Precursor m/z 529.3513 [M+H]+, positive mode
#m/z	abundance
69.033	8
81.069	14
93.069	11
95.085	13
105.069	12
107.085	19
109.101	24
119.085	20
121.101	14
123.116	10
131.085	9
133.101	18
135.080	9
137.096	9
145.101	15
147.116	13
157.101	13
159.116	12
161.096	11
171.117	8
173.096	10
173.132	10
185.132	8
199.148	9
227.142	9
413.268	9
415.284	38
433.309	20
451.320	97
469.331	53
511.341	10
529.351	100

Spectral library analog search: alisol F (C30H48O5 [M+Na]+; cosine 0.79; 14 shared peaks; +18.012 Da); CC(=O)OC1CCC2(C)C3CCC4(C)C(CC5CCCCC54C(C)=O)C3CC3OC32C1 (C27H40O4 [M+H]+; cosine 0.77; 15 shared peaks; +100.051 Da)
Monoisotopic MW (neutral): 528.3451
MolecularFormula: C32H48O6
Assign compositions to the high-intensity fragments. 469.331 C30H45O4+, 451.320 C30H43O3+, 415.284 C26H39O4+
Neutral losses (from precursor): C2H4O2 (acetic acid) to 469.331
Name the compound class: Lipids and lipid-like molecules > Prenol lipids
What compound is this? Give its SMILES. C1CC2(C)C(C(O)CC3=C(C(C)CC(OC(C)=O)C4OC4(C)C)C(=O)CC32C)C2(C)CCC(=O)C(C)(C)C12
Putative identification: Alisol C monoacetate
Genus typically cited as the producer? Alisma
MS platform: Orbitrap ID-X
CE: merged NCE 20/30/60
